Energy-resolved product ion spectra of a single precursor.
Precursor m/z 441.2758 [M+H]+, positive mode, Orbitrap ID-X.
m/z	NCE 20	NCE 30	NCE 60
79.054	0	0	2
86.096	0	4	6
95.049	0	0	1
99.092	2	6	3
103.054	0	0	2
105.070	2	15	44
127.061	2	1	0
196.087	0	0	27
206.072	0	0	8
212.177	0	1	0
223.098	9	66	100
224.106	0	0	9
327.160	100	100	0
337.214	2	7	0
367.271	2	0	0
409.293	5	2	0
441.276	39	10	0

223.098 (C13H11N4+) becomes the base peak at high energy, while 327.160 (C21H19N4+) holds that role at low energy.
- Write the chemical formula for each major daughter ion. 327.160 C21H19N4+, 223.098 C13H11N4+, 196.087 C12H10N3+, 105.070 C8H9+
- Which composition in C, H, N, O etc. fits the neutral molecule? C27H32N6
- To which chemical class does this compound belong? Pyrroles / Substituted pyrroles
- Give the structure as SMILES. CCN1CCN(Cc2ccc(-c3cc4c(NC(C)c5ccccc5)ncnc4[nH]3)cc2)CC1
